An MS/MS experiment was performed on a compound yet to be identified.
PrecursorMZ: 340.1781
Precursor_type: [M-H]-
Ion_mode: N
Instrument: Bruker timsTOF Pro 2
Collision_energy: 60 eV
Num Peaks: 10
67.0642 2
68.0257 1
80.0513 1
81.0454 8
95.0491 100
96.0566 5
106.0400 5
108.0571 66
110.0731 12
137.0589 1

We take [M-H]-, so the intact neutral weighs 340.1781 + 1.0073 = 341.1854 Da.
30 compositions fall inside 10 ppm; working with C18H23N5O2 (+0.6 ppm; RDBE 10).
Candidate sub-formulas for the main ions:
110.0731 C5H8N3-, loss of C13H14N2O2
108.0571 C5H6N3-, loss of C13H16N2O2
106.0400 C5H4N3-, loss of C13H18N2O2
96.0566 C4H6N3-, loss of C14H16N2O2
81.0454 C4H5N2-, loss of C14H17N3O2
Fragmentation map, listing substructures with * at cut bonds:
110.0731 *Cn1nc(N*)cc1C
108.0571 *Cn1nc(N*)cc1C
106.0400 *Cn1nc(N*)cc1C
96.0566 *Nc1cc(C)n(*)n1
Record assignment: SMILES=CNC(=O)Cn1nc(NC(=O)NC2CCCc3ccccc32)cc1C; formula=C18H23N5O2
